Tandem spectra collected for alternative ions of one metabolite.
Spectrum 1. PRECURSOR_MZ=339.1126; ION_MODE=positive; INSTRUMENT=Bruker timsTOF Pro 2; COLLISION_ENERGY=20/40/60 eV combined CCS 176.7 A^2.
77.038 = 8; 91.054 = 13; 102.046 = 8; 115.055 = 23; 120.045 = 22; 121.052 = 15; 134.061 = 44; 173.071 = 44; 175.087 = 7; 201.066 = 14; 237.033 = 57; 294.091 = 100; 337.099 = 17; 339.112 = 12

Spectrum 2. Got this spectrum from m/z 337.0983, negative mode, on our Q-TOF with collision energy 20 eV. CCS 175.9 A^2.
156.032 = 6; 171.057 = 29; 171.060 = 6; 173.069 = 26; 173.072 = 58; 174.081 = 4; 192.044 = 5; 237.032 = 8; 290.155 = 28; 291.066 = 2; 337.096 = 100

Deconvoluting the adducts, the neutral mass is 338.1053 from 339.1126 as [M+H]+; 338.1056 from 337.0983 as [M-H]-.
Give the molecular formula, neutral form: C14H18N4O4S. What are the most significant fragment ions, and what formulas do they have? from the [M+H]+ precursor, 294.091 C13H16N3O3S+, 237.033 C10H9N2O3S+, 173.071 C10H9N2O+, 91.054 C7H7+, 77.038 C6H5+. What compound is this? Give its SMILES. COc1ccccc1-n1cc(S(=O)(=O)N(C)C(C)C(N)=O)cn1.
